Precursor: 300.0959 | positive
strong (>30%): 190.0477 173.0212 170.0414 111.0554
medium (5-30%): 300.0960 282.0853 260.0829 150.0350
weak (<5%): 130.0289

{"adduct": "[M+H]+", "neutral_mass": "299.0882", "formula": "C13H12F3N3O2", "fragments": "173.0212 C8H4F3O+, 170.0414 C8H6F2NO+, 111.0554 C5H7N2O+", "smiles": "Cc1noc(CCNC(=O)c2ccccc2C(F)(F)F)n1", "instrument": "Bruker timsTOF Pro 2", "collision_energy": "20 eV", "ccs": "157.0"}
